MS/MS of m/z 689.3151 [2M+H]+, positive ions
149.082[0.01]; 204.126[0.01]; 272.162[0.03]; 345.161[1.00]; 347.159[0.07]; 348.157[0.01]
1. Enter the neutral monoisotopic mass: 344.1532
2. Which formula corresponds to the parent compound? C15H20N8S
3. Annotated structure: n1sc(N2CCCN(c3ccc4nnc(CC)n4n3)CC2)nc1C
4. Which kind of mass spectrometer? Bruker timsTOF Pro 2
5. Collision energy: 60 eV
6. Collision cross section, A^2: 255.1
